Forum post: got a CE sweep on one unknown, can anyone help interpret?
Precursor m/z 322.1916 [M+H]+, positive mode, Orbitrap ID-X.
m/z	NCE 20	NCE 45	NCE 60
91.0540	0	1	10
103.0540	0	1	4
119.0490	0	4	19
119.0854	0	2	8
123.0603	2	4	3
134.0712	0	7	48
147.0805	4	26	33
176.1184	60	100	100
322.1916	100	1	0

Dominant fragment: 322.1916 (C20H24N3O+) at low energy, 176.1184 (C10H14N3+) at high energy.
formula: C20H23N3O
smiles: C=CCc1cccc(CNc2nc3ccccc3n2CCC)c1O
